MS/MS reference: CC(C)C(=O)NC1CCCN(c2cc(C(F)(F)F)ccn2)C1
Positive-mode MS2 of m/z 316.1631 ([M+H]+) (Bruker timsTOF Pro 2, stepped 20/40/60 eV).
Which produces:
146.0220:11[C6H3F3N+] 154.1231:2[C9H16NO+] 175.0486:27[C7H6F3N2+] 187.0486:3[C8H6F3N2+] 201.0642:21[C9H8F3N2+] 229.0956:74[C11H12F3N2+] 246.1223:4[C11H15F3N3+] 316.1640:100[C15H21F3N3O+]
